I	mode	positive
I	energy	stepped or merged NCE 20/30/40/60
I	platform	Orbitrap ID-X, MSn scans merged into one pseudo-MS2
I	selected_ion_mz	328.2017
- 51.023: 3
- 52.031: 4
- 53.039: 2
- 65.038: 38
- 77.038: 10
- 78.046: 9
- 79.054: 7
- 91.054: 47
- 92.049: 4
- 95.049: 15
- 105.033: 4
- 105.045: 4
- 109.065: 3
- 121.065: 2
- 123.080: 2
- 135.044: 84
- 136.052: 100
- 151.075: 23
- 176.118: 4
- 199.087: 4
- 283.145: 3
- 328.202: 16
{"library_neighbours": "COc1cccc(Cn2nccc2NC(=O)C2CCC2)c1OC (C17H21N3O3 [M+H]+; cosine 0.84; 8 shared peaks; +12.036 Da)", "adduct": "[M+H]+", "formula": "C19H25N3O2", "precursor_ion": "C19H26N3O2+", "diagnostic_ions": "91.054 = benzyl/tropylium, 77.038 = phenyl", "rdbe": "9", "smiles": "COc1cccc(CN2CCN(Cc3cccnc3)CC2)c1OC", "name": "1-(2,3-dimethoxybenzyl)-4-(pyridin-3-ylmethyl)piperazine"}
